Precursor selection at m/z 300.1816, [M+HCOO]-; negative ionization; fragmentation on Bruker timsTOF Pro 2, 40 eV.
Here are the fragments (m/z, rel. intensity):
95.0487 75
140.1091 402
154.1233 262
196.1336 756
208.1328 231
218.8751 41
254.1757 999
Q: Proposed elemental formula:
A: C14H25NO3
Q: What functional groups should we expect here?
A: amide, alcohol
Q: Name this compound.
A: 2-cyclohexyl-N-[(4-hydroxyoxan-4-yl)methyl]acetamide
Q: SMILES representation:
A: O=C(CC1CCCCC1)NCC1(O)CCOCC1
